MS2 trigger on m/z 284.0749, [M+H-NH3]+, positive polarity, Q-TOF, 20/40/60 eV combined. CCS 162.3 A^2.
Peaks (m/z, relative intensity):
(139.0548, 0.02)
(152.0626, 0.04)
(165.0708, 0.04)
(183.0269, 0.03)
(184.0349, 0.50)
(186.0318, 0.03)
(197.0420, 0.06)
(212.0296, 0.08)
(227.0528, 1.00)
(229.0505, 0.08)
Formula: C16H16N2O2S
Smiles: Cc1ccc(C(=O)NCC(N)=O)c(Sc2ccccc2)c1
Name: 2-{[4-methyl-2-(phenylsulfanyl)phenyl]formamido}acetamide
